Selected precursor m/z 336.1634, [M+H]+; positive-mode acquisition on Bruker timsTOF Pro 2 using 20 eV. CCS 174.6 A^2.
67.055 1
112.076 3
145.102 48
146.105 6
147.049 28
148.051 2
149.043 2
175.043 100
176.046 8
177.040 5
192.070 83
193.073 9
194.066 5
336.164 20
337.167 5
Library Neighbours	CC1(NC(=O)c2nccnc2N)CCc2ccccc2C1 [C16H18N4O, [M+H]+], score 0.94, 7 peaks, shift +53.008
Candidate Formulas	C15H26FNO4S (-1.6 ppm), C18H25NO3S (+1.8 ppm), C12H26N5O2PS (+4.9 ppm), C16H22FN5S (-5.6 ppm); 38 CHNOPSFCl formulas within 10 ppm
Formula	C18H25NO3S
Fragments	192.070 C7H14NO3S+; 175.043 C7H11O3S+; 147.049 C6H11O2S+; 145.102 C11H13+; 112.076 C6H10NO+
Smiles	CC1(NC(=O)CC2(CS(C)(=O)=O)CC2)CCc2ccccc2C1
